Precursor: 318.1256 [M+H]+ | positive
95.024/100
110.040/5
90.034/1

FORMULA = C16H16FN3O3
SMILES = O=C(O)c1ccc(F)c(NC(=O)c2ccn(C3CCCC3)n2)c1
INSTRUMENT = Bruker timsTOF Pro 2
COLLISION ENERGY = 60 eV
CCS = 178.0
